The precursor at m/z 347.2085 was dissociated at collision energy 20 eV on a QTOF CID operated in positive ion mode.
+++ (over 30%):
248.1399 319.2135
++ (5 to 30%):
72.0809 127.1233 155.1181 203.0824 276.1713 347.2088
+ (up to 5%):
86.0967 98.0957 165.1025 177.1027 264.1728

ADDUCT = [M+H]+
NEUTRAL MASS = 346.2005
PRECURSOR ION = C18H27N4O3+
FRAGMENTS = 319.2135 C17H27N4O2+, 276.1713 C15H22N3O2+, 248.1399 C13H18N3O2+, 127.1233 C7H15N2+, 72.0809 C4H10N+
NEUTRAL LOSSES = CO (carbon monoxide) to 319.2135
FORMULA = C18H26N4O3
RDBE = 8
GROUPS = amide, lactam, tertiary amine, benzene ring
SMILES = CCNC(=O)c1cccc(NC(=O)CN2CCCNC(=O)C2CC)c1
NAME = N-ethyl-3-{2-[(2R)-2-ethyl-3-oxo-1,4-diazepan-1-yl]acetamido}benzamide
